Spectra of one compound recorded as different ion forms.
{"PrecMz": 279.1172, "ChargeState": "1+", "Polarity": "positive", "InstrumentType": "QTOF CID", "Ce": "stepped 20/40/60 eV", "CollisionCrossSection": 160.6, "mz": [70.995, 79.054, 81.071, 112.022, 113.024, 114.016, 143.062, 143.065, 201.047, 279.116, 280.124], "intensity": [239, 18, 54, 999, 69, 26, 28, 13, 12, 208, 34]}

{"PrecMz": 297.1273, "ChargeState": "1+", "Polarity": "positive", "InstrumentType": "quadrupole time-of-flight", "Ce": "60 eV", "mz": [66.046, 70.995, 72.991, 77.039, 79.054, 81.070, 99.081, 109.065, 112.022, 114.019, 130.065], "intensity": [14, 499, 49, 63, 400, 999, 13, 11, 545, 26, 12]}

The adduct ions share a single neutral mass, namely 296.1205 from 279.1172 as [M+H-H2O]+, 296.1200 from 297.1273 as [M+H]+.
- What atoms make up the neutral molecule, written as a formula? C14H20N2O3S
- Major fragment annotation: from the [M+H]+ precursor, 112.022 C5H6NS+, 81.070 C6H9+, 79.054 C6H7+, 77.039 C6H5+
- Best-matching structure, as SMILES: Cc1nc(CN(C)C(=O)C2CCCC(C(=O)O)C2)cs1
- Compound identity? 3-{methyl[(2-methyl-1,3-thiazol-4-yl)methyl]carbamoyl}cyclohexane-1-carboxylic acid
